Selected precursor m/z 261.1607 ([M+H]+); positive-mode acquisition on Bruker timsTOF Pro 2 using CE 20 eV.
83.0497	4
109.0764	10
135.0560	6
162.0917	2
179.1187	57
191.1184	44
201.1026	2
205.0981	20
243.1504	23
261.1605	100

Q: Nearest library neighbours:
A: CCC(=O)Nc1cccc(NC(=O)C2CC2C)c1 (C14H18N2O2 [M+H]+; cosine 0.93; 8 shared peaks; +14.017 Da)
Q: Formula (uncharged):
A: C15H20N2O2
Q: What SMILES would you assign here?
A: CC(C)C(=O)Nc1cccc(NC(=O)C2CC2C)c1
